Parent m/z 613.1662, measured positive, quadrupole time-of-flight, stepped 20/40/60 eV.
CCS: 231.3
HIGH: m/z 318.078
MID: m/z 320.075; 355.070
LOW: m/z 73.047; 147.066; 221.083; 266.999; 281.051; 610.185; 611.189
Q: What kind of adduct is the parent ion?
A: [2M+Na]+
Q: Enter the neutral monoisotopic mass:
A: 295.0878
Q: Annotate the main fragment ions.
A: 318.078 C14H17NNaO4S+
Q: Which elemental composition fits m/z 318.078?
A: C14H17NNaO4S+
Q: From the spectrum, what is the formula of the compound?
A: C14H17NO4S
Q: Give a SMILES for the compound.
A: O=C(O)C1CC1C1CC1NS(=O)(=O)Cc1ccccc1
